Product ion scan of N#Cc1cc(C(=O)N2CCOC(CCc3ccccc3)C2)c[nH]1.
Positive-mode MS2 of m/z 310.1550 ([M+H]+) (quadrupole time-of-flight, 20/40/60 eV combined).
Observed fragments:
{(74.0603 4%) (91.0293 15%) (91.0545 22%) (100.0760 3%) (105.0703 9%) (116.0620 5%) (119.0245 100%) (129.0707 5%) (131.0860 36%) (163.0506 7%) (192.1390 98%) (310.1552 24%)}
CCS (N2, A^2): 173.1
